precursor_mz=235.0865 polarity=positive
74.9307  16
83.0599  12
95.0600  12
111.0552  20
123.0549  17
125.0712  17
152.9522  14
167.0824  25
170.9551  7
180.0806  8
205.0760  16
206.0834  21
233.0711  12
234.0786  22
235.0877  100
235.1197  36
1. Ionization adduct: [M+H-H2O]+
2. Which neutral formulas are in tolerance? C15H12N2O2 (-0.4 ppm), C6H14FN6O2P (-0.8 ppm), C7H16N4O4S (+2.2 ppm); 12 CHNOPSFCl formulas within 5 ppm
3. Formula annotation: C15H12N2O2
4. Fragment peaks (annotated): 234.0786 C15H10N2O+; 206.0834 C14H10N2+; 205.0760 C14H9N2+
5. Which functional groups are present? carboxylic acid; benzene ring; pyridine; indole
6. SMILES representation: O=C(O)c1cc2ccccc2n1Cc1ccncc1
7. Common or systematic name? 1-[(pyridin-4-yl)methyl]-1H-indole-2-carboxylic acid
8. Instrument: Orbitrap ID-X
9. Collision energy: stepped or merged NCE 20/60
